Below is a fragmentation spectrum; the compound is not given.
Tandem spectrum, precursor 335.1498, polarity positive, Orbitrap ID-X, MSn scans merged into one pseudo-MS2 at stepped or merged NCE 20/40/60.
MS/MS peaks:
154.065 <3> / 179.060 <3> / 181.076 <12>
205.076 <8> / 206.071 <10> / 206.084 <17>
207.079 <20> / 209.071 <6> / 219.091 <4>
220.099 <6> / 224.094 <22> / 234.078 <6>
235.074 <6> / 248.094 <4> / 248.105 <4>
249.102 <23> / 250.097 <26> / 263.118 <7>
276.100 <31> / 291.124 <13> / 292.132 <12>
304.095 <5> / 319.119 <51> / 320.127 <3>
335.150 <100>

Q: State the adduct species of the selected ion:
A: [M+H]+
Q: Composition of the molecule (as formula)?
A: C19H18N4O2
Q: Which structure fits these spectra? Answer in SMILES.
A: COc1ccc(-c2nc3ccc(C4=NNC(=O)CC4C)cc3[nH]2)cc1
Q: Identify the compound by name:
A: pimobendan
